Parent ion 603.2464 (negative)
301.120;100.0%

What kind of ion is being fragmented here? [2M-H]-. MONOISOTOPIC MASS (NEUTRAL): 302.1267. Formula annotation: C16H18N2O4. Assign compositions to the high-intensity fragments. 301.120 C16H17N2O4-. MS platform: Bruker timsTOF Pro 2. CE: 20 eV. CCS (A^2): 235.1.
